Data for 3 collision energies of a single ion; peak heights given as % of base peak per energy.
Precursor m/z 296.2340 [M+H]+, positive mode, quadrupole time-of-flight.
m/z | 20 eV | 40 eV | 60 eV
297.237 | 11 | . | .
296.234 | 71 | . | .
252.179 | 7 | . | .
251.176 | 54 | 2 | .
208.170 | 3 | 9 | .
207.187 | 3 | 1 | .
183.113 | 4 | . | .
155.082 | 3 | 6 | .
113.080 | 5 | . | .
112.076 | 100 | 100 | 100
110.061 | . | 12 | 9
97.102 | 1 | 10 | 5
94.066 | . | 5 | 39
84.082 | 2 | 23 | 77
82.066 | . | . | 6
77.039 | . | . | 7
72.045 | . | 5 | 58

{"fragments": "251.176 C14H23N2O2+, 112.076 C6H10NO+, 110.061 C6H8NO+, 97.102 C7H13+, 94.066 C6H8N+, 84.082 C5H10N+, 72.045 C3H6NO+", "formula": "C16H29N3O2", "smiles": "CN(C)C(=O)N1CCC(C(=O)NC2CCCCCC2)CC1"}
